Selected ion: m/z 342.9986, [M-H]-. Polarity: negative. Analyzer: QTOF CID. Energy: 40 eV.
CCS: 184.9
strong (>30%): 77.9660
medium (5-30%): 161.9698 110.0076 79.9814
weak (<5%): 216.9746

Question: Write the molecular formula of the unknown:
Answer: C13H13ClN2O3S2
Question: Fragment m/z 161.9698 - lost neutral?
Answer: C9H8ClNO
Question: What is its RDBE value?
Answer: 8
Question: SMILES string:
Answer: Cc1ccc(C(=O)NCc2ccc(S(N)(=O)=O)s2)c(Cl)c1
Question: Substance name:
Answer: 2-chloro-4-methyl-N-[(5-sulfamoylthiophen-2-yl)methyl]benzamide
